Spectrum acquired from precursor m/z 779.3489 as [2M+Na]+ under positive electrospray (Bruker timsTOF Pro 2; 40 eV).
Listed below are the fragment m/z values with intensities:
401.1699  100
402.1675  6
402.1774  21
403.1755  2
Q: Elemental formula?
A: C20H22N6O2
